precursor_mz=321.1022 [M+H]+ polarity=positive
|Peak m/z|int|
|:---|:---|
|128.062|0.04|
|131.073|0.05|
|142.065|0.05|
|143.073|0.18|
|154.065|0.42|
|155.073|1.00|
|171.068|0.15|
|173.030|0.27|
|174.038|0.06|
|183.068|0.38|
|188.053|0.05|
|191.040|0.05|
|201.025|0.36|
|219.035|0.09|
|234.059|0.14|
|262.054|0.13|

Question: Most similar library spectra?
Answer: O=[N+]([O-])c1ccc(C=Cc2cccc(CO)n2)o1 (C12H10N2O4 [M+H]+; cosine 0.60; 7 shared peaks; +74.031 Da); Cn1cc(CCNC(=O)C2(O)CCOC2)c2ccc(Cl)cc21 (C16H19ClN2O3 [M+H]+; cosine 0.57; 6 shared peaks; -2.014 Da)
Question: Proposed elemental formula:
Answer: C14H16N4O3S
Question: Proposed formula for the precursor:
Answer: C14H17N4O3S+
Question: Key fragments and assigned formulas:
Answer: 262.054 C13H12NO3S+; 234.059 C12H12NO2S+; 219.035 C11H9NO2S+; 201.025 C11H7NOS+; 188.053 C11H10NS+; 174.038 C10H8NS+; 173.030 C10H7NS+; 154.065 C11H8N+
Question: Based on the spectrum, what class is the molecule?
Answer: Pyrroles / Substituted pyrroles
Question: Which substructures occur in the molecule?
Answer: sulfone; guanidine; benzene ring
Question: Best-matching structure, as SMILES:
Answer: Cc1cc(-n2cccc2)c(S(C)(=O)=O)cc1C(=O)N=C(N)N
Question: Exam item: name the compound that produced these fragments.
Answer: Eniporide
Question: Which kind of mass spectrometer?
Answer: Orbitrap ID-X
Question: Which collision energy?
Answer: NCE 60%
